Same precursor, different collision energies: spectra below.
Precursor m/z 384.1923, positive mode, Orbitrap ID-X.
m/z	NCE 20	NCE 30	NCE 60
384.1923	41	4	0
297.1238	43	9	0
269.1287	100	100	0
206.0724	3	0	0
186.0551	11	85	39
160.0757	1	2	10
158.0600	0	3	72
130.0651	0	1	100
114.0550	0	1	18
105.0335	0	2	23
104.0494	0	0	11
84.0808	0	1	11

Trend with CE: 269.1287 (C16H17N2O2+) dominant early, 130.0651 (C9H8N+) dominant late.
How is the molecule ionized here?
[M+H]+
Identify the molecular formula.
C21H25N3O4
Suggested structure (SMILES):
Cc1nc(-c2ccccc2)oc1C(=O)N1CCCCC1C(=O)N1CCOCC1
